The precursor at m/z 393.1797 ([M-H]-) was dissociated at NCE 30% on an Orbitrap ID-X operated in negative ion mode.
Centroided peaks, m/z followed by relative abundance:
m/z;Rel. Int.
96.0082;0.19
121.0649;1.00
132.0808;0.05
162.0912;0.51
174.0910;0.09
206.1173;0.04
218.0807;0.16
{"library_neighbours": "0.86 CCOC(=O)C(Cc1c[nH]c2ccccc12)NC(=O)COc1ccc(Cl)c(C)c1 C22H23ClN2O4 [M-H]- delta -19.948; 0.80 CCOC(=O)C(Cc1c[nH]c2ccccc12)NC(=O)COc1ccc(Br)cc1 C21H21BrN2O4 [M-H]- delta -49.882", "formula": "C23H26N2O4", "precursor_ion": "C23H25N2O4-", "fragments": "218.0807 C12H12NO3-, 206.1173 C12H16NO2-, 174.0910 C11H12NO-, 162.0912 C10H12NO-, 132.0808 C9H10N-, 121.0649 C8H9O-", "smiles": "CCOC(=O)C(Cc1c[nH]c2ccccc12)NC(=O)COc1ccc(CC)cc1"}
